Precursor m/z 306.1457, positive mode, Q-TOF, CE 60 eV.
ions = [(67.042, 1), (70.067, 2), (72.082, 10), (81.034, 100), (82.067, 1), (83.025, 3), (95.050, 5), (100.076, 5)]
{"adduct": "[M+H]+", "neutral_mass": "305.1376", "formula": "C15H19N3O4", "groups": "amide, morpholine, furan", "smiles": "Cc1noc(C2CN(C(=O)CCc3ccco3)CC(C)O2)n1", "name": "3-(furan-2-yl)-1-[(2R,6R)-2-methyl-6-(3-methyl-1,2,4-oxadiazol-5-yl)morpholin-4-yl]propan-1-one"}
